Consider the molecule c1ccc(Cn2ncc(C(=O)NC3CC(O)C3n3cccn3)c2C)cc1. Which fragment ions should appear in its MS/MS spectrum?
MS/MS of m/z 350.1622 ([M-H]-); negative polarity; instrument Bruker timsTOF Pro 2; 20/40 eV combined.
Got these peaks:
107.0610 (46, C6H7N2-), 135.0558 (677), 155.0634 (92, C10H7N2-), 214.0964 (490), 224.0823 (529), 224.0886 (82), 226.0755 (222, C11H8N5O-), 332.1514 (999)
CCS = 188.8
